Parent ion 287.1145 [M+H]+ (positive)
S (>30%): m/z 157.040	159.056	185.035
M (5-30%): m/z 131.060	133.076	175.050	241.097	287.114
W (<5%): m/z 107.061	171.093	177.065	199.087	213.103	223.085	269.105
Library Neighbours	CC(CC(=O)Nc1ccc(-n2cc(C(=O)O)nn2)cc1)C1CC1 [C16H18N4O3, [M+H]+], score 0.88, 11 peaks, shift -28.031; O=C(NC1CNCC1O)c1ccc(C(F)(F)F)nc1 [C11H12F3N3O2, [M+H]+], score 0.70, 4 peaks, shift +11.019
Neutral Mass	286.1066
Formula	C14H14N4O3
Fragments	157.040 C9H5N2O+
Rdbe	10
Smiles	C=CCCC(=O)Nc1ccc(-n2cc(C(=O)O)nn2)cc1
Instrument	Bruker timsTOF Pro 2
Collision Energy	20 eV
Ccs	175.4
